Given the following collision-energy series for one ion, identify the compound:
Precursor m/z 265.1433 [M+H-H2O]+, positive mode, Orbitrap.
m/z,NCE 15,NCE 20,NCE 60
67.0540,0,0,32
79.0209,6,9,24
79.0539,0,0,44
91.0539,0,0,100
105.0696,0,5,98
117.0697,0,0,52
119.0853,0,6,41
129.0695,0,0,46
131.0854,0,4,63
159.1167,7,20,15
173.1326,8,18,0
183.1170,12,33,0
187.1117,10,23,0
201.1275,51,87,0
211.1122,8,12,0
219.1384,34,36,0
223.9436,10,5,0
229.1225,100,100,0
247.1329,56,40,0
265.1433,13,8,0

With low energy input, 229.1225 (C15H17O2+) is the prominent product ion; with high energy input, 91.0539 (C7H7+) is.
{"fragments": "247.1329 C15H19O3+; 229.1225 C15H17O2+; 219.1384 C14H19O2+; 211.1122 C15H15O+; 201.1275 C14H17O+; 187.1117 C13H15O+; 183.1170 C14H15+; 173.1326 C13H17+", "formula": "C15H22O5", "class": "Terpene lactones", "smiles": "C=C1C(=O)OC2C1CCC(C)C(CCC(=O)O)C2(C)O"}
